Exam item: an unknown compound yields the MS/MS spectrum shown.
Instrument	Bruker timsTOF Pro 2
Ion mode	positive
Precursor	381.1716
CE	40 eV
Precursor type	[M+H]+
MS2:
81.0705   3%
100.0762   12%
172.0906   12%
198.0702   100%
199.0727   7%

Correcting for [M+H]+, the parent compound comes out at 381.1716 - 1.0073 = 380.1643 Da.
Accurate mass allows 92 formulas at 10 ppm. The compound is C16H24N6O3S (+3.3 ppm, 8 rings plus double bonds).
Subformula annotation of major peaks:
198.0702 C8H12N3OS+, loss of C8H13N3O2
172.0906 C7H14N3S+, loss of C9H11N3O3
100.0762 C5H10NO+, loss of C11H15N5O2S
Everything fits 1-[4-(3-methyl-1,2,4-oxadiazol-5-yl)oxan-4-yl]-3-[5-(3-methylbutyl)-1,3,4-thiadiazol-2-yl]urea, C16H24N6O3S, SMILES Cc1noc(C2(NC(=O)Nc3nnc(CCC(C)C)s3)CCOCC2)n1.
